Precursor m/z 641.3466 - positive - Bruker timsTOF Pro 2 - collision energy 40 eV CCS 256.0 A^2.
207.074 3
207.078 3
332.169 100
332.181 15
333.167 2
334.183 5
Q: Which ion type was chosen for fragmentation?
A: [2M+Na]+
Q: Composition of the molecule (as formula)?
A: C14H23N5O3
Q: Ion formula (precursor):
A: C28H46N10NaO6+
Q: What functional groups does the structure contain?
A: amide; urea; pyrazole
Q: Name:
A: 4-({[(1-propyl-1H-pyrazol-5-yl)carbamoyl]amino}methyl)oxane-4-carboxamide
Q: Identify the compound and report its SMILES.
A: CCCn1nccc1NC(=O)NCC1(C(N)=O)CCOCC1
